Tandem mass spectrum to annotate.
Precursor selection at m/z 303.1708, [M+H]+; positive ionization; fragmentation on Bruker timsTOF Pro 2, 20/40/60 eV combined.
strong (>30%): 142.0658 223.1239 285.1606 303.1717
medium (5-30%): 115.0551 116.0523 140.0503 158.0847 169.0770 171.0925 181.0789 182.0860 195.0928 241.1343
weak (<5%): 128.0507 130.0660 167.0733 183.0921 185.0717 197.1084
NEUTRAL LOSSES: H2O (water) to 285.1606
FORMULA: C17H22N2O3
GROUPS: alcohol; aniline nitrogen; benzene ring; pyridine; piperidine
SMILES: OCCOC1CCCN(c2nc3ccccc3cc2CO)C1
NAME: 2-({1-[3-(hydroxymethyl)quinolin-2-yl]piperidin-3-yl}oxy)ethan-1-ol
